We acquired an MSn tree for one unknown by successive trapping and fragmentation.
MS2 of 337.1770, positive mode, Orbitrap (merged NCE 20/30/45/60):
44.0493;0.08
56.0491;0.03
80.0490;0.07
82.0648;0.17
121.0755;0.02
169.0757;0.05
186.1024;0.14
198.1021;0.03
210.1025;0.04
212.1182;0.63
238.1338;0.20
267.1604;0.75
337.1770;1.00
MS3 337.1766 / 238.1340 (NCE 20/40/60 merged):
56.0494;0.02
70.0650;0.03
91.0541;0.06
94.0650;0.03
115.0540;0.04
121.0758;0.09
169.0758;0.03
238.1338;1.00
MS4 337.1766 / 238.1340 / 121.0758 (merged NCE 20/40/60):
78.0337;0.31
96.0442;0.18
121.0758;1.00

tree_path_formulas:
C18H21N6O+, minus C3H5N3O gives C15H16N3+
1. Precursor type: [M+H]+
2. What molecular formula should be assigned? C18H20N6O
3. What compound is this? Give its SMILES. Cc1ccccc1-c1ccc(N2CCN(Cc3nnco3)CC2)nn1
